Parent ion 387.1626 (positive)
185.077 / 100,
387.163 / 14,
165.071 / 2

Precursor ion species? [M+H]+
Formula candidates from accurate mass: C17H24ClF5N2 (+1.3 ppm), C23H19FN4O (+2.7 ppm), C18H25F2N2O3P (-4.6 ppm); 108 CHNOPSFCl formulas within 10 ppm
Give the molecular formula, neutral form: C23H19FN4O
Determine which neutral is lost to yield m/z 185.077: C10H10N4O
Assigned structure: Cn1cnc(-c2ccc(C(=O)NC(c3ccccc3)c3ccc(F)cc3)cc2)n1
MS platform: Bruker timsTOF Pro 2
Collision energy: 20 eV
Collision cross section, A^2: 200.7
